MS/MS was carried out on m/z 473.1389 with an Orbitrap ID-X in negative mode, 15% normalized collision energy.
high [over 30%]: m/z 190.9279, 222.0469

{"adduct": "[M+Cl]-", "formula": "C26H22N4O3", "class": "Organoheterocyclic compounds > Pyrroles > Substituted pyrroles", "smiles": "Cc1noc(C)c1-c1cnc2c(-c3ccc(C(=O)O)cc3)cn(C(C)c3ccccn3)c2c1"}
